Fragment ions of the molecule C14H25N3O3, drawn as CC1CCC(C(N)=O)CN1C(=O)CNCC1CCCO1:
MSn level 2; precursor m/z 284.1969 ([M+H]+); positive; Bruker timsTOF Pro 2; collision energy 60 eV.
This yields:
above 30% of base peak: 70.0662 [C4H8N+]; 98.0971 [C6H12N+]; 114.0923 [C6H12NO+]
5-30%: 80.0504 [C5H6N+]; 81.0585 [C5H7N+]; 81.0705 [C6H9+]; 83.0501 [C5H7O+]; 84.0817 [C5H10N+]; 85.0655 [C5H9O+]; 94.0663 [C6H8N+]; 96.0818 [C6H10N+]; 126.0922 [C7H12NO+]
